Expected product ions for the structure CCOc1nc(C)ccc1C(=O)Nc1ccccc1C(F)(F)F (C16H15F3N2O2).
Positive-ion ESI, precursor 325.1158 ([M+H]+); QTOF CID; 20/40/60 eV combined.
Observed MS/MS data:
80.0499 | 8.8 / 108.0452 | 12.7 / 136.0405 | 100.0 / 164.0717 | 19.9 / 210.0786 | 2.0 / 257.0721 | 3.2 / 259.0686 | 6.2 / 279.0749 | 9.1 / 297.0859 | 2.2 / 325.1170 | 5.7
CCS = 169.6
